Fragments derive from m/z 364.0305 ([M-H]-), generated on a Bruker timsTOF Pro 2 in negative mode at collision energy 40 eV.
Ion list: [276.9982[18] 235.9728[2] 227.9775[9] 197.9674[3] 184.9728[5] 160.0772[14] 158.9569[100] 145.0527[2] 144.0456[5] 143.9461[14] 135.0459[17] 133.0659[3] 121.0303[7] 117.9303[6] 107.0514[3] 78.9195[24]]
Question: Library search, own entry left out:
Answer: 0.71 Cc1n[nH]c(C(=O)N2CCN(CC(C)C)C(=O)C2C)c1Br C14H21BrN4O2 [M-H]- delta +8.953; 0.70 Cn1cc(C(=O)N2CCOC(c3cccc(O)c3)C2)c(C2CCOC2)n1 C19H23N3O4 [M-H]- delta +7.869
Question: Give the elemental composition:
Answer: C15H16BrN3O3
Question: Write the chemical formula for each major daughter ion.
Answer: 158.9569 C4H4BrN2-, 135.0459 C8H7O2-, 78.9195 Br-
Question: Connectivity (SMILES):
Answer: Cc1n[nH]c(C(=O)N2CCOC(c3cccc(O)c3)C2)c1Br
Question: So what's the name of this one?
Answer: 3-[4-(4-bromo-3-methyl-1H-pyrazole-5-carbonyl)morpholin-2-yl]phenol
